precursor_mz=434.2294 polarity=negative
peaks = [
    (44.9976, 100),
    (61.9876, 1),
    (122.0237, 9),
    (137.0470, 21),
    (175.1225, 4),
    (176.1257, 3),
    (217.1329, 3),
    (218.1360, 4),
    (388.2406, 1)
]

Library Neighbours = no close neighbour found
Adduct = [M+HCOO]-
Neutral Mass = 389.2315
Candidate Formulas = C21H31N3O4 (-0.7 ppm), C16H32ClN7O2 (+1.5 ppm), C18H32FN3O5 (-3.6 ppm), C20H34F2NO2P (+4.3 ppm); 23 CHNOPSFCl formulas within 5 ppm
Formula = C21H31N3O4
Smiles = COc1cccc(NC(=O)NC2CC3CCC(C2)N3C2CCOCC2)c1OC
Name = 1-(2,3-Dimethoxyphenyl)-3-[8-(oxan-4-yl)-8-azabicyclo[3.2.1]octan-3-yl]urea
Instrument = Orbitrap ID-X
Collision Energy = NCE 60%
